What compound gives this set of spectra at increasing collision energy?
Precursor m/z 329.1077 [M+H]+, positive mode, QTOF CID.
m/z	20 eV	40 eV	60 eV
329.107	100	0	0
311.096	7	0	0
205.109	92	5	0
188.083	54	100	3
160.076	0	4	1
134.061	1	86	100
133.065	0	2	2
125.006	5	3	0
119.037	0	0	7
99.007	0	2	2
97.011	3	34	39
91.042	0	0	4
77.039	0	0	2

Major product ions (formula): 205.109 C10H13N4O+; 188.083 C10H10N3O+; 97.011 C5H5S+. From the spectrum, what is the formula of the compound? C16H16N4O2S. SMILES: COc1ccc(-c2nc(CNC(=O)Cc3cccs3)n[nH]2)cc1.
